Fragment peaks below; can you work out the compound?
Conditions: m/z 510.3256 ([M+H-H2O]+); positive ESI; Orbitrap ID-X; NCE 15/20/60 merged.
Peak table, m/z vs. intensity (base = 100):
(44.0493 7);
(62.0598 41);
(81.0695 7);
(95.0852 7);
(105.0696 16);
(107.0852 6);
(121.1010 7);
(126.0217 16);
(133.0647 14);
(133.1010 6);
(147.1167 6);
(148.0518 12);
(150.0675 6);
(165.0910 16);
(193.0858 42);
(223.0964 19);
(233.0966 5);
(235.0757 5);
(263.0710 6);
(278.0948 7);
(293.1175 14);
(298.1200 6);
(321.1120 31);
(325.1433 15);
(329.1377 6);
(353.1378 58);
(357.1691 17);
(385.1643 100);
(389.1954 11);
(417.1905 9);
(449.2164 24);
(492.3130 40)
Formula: C28H49NO6S
Name: Tauro-Obeticholic acid
Smiles: CCC1C(O)C2C3CCC(C(C)CCC(=O)NCCS(=O)(=O)O)C3(C)CCC2C2(C)CCC(O)CC12
